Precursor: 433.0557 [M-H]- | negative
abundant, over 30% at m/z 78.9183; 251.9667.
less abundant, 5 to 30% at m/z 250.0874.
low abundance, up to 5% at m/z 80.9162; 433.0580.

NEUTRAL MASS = 434.0630
FORMULA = C23H19BrN2O2
PRECURSOR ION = C23H18BrN2O2-
FRAGMENTS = 251.9667 C10H7BrNO2-, 250.0874 C16H12NO2-, 78.9183 Br-
DIAGNOSTIC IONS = 78.9183 = bromide
RDBE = 15
SMILES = O=C(Nc1ccccc1Br)C1CC(=O)N(c2ccc3c4c(cccc24)CC3)C1
INSTRUMENT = Orbitrap ID-X
COLLISION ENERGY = 30% (normalized)
